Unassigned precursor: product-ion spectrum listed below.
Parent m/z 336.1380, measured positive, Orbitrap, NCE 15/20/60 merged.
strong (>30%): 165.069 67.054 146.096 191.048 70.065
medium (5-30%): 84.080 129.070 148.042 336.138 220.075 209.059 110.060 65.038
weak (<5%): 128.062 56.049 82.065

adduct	[M+H]+
formula	C16H21N3O3S
smiles	NS(=O)(=O)CC1CCCN1C(=O)NC1C2Cc3ccccc3C21
